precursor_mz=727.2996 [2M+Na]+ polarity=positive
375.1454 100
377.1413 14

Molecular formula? C18H25ClN2O3
Instrument: Bruker timsTOF Pro 2
Which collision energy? 40 eV
Collision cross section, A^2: 255.9
